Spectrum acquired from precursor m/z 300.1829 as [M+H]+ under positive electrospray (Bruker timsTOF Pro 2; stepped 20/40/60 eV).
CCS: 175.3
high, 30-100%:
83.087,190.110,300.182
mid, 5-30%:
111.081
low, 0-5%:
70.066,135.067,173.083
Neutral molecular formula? C16H21N5O. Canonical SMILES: N#Cc1nccnc1NC1CCN(C(=O)C2CCCCC2)C1. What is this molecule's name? 3-[(1-cyclohexanecarbonylpyrrolidin-3-yl)amino]pyrazine-2-carbonitrile.
